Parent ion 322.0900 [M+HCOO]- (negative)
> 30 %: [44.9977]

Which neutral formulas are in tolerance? C7H15ClF3N5O (+0.3 ppm), C8H13F2N7S (-1.2 ppm), C12H14F3NO3 (-2.8 ppm); 13 CHNOPSFCl formulas within 5 ppm. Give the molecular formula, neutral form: C12H14F3NO3. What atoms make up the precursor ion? C13H15F3NO5-. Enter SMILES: CN(CC(O)CO)C(=O)c1ccc(C(F)F)c(F)c1. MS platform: Orbitrap ID-X. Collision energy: NCE 15%.
